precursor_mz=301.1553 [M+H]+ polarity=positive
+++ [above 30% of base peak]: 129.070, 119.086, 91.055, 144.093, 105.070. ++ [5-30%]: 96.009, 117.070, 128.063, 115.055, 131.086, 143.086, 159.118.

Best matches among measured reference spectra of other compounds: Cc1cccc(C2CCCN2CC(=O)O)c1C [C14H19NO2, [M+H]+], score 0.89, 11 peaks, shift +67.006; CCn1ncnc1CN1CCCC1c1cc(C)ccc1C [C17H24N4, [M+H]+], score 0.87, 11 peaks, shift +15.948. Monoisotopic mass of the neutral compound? 300.1474. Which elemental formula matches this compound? C17H20N2O3. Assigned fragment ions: 129.070 C10H9+, 119.086 C9H11+, 91.055 C7H7+. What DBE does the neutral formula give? 9. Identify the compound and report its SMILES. Cc1ccc(C)c(C2CCCN2Cc2nc(C(=O)O)co2)c1. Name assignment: 2-{[2-(2,5-dimethylphenyl)pyrrolidin-1-yl]methyl}-1,3-oxazole-4-carboxylic acid. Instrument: Bruker timsTOF Pro 2. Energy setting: 60 eV. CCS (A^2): 173.0.
